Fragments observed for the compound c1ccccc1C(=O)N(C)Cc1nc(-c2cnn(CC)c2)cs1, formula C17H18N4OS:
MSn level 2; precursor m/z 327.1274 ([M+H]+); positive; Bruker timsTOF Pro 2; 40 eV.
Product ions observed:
strong (>30%): 152.0409 105.0345
medium (5-30%): 192.0598 124.0099 77.0398
weak (<5%): 164.0284 137.0175
